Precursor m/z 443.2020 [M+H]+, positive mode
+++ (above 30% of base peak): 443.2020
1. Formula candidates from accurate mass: C22H27FN6OS (-0.9 ppm), C27H29F3S (+1.2 ppm), C32H26O2 (+3.3 ppm); 86 CHNOPSFCl formulas within 5 ppm
2. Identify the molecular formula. C22H27FN6OS
3. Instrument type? Orbitrap ID-X
4. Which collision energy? NCE 20%
